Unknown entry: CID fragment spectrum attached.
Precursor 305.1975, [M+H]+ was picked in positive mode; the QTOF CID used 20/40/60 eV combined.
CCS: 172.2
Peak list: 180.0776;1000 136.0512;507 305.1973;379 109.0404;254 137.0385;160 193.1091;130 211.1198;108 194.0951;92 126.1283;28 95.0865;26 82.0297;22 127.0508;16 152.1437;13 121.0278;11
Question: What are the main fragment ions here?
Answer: 180.0776 C8H10N3O2+; 136.0512 C6H6N3O+; 109.0404 C5H5N2O+
Question: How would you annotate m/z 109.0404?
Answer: C5H5N2O+
Question: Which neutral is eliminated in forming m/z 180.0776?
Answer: C8H15N
Question: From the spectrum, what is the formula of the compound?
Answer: C16H24N4O2
Question: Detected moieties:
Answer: amide; methoxy; tertiary amine; piperazine; pyrimidine
Question: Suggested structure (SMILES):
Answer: c1nc(C(=O)N2CCN(C)CC23CCCCC3)ncc1OC
